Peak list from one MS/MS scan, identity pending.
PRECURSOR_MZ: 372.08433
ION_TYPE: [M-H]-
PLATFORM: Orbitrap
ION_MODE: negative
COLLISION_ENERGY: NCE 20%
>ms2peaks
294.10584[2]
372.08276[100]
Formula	C18H19N3O2S2
Groups	aniline nitrogen; sulfonamide; benzene ring; pyridine; thiazole
Smiles	CCCc1cc(-c2nc(-c3ccc(NS(C)(=O)=O)cc3)cs2)ccn1
